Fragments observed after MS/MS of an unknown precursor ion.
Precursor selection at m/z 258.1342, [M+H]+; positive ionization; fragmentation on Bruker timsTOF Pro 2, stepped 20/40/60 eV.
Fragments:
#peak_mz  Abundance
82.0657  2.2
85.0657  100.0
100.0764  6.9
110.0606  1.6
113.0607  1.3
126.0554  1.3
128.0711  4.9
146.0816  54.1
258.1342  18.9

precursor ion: C12H20NO5+
formula: C12H19NO5
rdbe: 4
groups: carboxylic acid, amide, alcohol, piperidine
smiles: CC1(C(=O)N2CCCC(O)(C(=O)O)C2)CCCO1
